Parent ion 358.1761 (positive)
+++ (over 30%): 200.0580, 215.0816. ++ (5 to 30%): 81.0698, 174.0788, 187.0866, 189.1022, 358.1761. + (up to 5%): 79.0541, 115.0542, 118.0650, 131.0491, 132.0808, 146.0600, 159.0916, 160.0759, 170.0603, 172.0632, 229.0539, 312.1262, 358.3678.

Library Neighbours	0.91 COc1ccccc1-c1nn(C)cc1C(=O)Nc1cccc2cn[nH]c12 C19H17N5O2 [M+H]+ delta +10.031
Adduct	[M+H]+
Candidate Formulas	C19H23N3O4 (-0.1 ppm), C15H27F3NO3P (+2.1 ppm), C13H24N7O3P (+2.8 ppm), C14H32ClN3OS2 (+3.6 ppm); 28 CHNOPSFCl formulas within 5 ppm
Formula	C19H23N3O4
Fragments	215.0816 C12H11N2O2+; 200.0580 C11H8N2O2+; 189.1022 C11H13N2O+; 174.0788 C10H10N2O+; 81.0698 C6H9+
Smiles	COc1ccccc1-c1nn(C)cc1C(=O)NC1CCC(C(=O)O)CC1
Name	4-[3-(2-methoxyphenyl)-1-methyl-1H-pyrazole-4-amido]cyclohexane-1-carboxylic acid
Instrument	Orbitrap ID-X
Collision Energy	stepped or merged NCE 20/30/60
